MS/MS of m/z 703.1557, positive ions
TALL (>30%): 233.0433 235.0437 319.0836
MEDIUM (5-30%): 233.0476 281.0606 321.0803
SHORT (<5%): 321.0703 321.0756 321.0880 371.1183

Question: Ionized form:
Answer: [2M+Na]+
Question: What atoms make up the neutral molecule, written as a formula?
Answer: C15H17ClN2O5
Question: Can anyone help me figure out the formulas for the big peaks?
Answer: 233.0476 C12H10ClN2O+
Question: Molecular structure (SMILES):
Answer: COC(C)(C(=O)O)C(=O)NC1CC(=O)N(c2ccccc2Cl)C1
Question: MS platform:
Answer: Bruker timsTOF Pro 2
Question: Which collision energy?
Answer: 60 eV
Question: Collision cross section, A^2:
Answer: 244.2
